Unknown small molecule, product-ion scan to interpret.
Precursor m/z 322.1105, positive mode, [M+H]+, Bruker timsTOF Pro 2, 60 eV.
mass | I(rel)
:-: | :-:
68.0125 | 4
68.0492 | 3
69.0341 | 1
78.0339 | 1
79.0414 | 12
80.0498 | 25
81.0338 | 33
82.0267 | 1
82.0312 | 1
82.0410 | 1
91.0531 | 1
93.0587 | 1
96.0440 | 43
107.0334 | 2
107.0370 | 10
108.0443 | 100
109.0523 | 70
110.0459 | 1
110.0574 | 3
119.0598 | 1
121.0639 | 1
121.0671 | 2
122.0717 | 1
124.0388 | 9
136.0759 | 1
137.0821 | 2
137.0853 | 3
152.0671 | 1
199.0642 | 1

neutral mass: 321.1035
precursor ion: C16H20NO4S+
fragments: 109.0523 C6H7NO+; 108.0443 C6H6NO+; 80.0498 C5H6N+
formula: C16H19NO4S
rdbe: 8
groups: methoxy; aniline nitrogen; sulfonamide; benzene ring
smiles: CCOc1ccc(NS(=O)(=O)c2cc(C)ccc2OC)cc1
